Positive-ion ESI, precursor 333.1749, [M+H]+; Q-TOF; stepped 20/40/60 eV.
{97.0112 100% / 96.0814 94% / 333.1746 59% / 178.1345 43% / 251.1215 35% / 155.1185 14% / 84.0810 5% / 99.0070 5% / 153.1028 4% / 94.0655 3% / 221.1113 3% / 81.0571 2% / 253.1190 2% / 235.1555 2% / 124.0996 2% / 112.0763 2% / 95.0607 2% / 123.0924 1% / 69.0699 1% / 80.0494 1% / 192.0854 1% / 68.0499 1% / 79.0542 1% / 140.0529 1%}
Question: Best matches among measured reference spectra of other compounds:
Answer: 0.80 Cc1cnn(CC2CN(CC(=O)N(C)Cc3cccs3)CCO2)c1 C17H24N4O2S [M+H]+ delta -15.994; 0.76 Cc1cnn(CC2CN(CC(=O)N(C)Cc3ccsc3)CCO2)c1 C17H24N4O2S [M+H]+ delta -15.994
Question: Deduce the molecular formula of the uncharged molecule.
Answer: C17H24N4OS
Question: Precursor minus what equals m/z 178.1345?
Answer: C7H9NOS
Question: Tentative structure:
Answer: N1(CC(=O)N(C)Cc2cccs2)CCCC1Cn1cc(C)cn1
